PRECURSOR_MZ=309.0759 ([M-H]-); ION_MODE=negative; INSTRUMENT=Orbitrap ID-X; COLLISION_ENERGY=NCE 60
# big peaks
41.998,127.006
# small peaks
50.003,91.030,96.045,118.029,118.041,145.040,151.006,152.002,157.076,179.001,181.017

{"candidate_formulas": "C13H15ClN4O3 (-0.3 ppm), C7H18F3N4O2PS (-2.7 ppm), C16H13F3O3 (+4.8 ppm); 32 CHNOPSFCl formulas within 5 ppm", "formula": "C13H15ClN4O3", "precursor_ion": "C13H14ClN4O3-", "smiles": "CC(C)N1C(=O)CC(NC(=O)Nc2cncc(Cl)c2)C1=O"}
